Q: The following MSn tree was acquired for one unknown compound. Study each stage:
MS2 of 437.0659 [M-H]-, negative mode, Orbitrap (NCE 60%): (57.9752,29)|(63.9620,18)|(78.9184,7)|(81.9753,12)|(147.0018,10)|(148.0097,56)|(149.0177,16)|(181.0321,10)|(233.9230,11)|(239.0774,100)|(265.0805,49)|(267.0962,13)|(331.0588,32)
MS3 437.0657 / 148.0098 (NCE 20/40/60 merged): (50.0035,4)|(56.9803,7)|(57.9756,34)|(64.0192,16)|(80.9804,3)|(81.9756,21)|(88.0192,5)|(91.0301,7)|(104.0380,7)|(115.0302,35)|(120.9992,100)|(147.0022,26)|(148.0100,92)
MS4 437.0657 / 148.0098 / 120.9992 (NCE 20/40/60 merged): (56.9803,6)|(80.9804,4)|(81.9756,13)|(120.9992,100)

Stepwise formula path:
C19H21N2O4S3-, minus C12H17O4S2 gives C7H4N2S-, minus CHN gives C6H3NS-
MolecularFormula: C19H22N2O4S3. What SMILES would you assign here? CCCS(=O)(=O)c1nc2ccc(NS(=O)(=O)c3cc(C)c(C)cc3C)cc2s1. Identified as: 2,4,5-TRIMETHYL-N-[2-(PROPANE-1-SULFONYL)-1,3-BENZOTHIAZOL-6-YL]BENZENE-1-SULFONAMIDE.
